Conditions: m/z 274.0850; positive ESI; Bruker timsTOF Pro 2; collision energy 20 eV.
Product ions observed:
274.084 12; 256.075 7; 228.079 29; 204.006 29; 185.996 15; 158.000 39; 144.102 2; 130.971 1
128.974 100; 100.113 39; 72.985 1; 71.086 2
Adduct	[M+H]+
Formula	C12H16ClNO4
Rdbe	5
Groups	carboxylic acid, amide, furan, aryl chloride
Smiles	O=C(c1ccc(Cl)o1)N(CC(=O)O)CC(C)(C)C
